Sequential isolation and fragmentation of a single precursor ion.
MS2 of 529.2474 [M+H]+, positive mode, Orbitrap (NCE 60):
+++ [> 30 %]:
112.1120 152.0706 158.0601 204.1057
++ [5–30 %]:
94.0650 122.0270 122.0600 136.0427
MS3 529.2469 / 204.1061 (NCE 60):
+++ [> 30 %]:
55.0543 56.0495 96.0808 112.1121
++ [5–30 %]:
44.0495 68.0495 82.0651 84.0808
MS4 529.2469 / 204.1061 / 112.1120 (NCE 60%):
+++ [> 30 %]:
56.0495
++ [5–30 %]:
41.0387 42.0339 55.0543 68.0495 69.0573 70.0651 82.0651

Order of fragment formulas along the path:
C27H37N4O5S+, minus C18H19N3O3 gives C9H18NO2S+, minus C2H4O2S gives C7H14N+
So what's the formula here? C27H36N4O5S. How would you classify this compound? Indoles and derivatives / Indolecarboxylic acids and derivatives. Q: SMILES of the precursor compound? c1(C)cc(OC)c(CNC(=O)c2c(C)n(C(C)C3CCN(S(=O)(=O)CC)CC3)c3ccccc23)c(=O)[nH]1.
